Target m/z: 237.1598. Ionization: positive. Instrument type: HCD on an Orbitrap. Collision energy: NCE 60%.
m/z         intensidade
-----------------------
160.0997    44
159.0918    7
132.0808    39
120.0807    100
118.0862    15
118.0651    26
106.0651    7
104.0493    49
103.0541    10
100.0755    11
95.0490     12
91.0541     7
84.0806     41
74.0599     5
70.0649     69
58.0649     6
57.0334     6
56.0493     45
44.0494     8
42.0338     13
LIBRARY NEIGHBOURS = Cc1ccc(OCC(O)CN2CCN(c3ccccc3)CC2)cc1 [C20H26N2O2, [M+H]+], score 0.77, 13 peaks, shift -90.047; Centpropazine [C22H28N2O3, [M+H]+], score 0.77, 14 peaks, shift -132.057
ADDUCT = [M+H]+
FORMULA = C13H20N2O2
RDBE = 5
GROUPS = alcohol, tertiary amine, aniline nitrogen, benzene ring, piperazine
SMILES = OCC(O)CN1CCN(c2ccccc2)CC1
